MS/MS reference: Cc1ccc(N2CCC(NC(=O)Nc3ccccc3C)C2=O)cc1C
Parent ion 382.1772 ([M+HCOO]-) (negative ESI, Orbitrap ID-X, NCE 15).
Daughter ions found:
- 44.998 (100)
- 229.097 (7) = C13H13N2O2-
- 336.171 (63) = C20H22N3O2-
